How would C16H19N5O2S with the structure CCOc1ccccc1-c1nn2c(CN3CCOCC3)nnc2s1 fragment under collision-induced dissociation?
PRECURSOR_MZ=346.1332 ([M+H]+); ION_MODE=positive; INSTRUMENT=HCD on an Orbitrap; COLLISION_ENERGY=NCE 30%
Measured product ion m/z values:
```
346.1332, 2.3
259.0648, 27.7
100.0752, 100.0
83.9898, 6.5
```
